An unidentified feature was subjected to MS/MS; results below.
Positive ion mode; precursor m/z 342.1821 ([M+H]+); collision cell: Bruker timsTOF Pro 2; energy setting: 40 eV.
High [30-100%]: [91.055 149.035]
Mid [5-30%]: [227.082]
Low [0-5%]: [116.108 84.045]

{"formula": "C19H23N3O3", "smiles": "CC1CN(C(=O)Nc2ccnc(OCc3ccccc3)c2)CCCO1"}
